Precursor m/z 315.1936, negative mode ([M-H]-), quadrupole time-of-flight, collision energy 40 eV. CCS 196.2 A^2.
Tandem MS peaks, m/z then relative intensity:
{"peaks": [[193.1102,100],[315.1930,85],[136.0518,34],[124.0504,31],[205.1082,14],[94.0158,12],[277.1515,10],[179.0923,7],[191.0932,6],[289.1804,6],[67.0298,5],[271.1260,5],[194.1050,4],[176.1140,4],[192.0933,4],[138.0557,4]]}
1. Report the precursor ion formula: C16H23N6O-
2. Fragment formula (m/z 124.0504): C5H6N3O-
3. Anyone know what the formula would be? C16H24N6O
4. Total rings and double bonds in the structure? 8
5. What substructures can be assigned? amide, tertiary amine, imidazole
6. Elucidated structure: CC(C)n1ccnc1CN1CCCN(C(=O)c2cnc[nH]2)CC1
